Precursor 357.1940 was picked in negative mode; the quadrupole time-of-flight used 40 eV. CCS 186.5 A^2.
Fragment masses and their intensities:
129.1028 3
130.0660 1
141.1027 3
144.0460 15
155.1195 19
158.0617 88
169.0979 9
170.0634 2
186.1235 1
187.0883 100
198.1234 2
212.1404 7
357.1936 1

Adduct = [M-H]-
Formula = C19H26N4O3
Smiles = CC(C)CC(NC(=O)CN)C(=O)N1CCC2(C1)C(=O)Nc1ccccc12
Name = 2-amino-N-[(2S)-4-methyl-1-oxo-1-{2-oxo-1,2-dihydrospiro[indole-3,3'-pyrrolidin]-1'-yl}pentan-2-yl]acetamide
